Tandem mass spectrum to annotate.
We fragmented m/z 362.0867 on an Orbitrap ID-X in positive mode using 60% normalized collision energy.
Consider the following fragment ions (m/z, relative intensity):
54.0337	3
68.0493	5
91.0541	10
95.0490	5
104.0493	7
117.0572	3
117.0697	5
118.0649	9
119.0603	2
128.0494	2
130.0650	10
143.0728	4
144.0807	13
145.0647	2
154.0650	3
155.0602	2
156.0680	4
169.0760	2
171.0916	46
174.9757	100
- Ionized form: [M+H]+
- Give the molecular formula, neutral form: C18H14ClF2N3O
- Structure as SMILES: O=C(NCCc1ccn(-c2ccccc2)n1)c1cc(F)c(F)cc1Cl
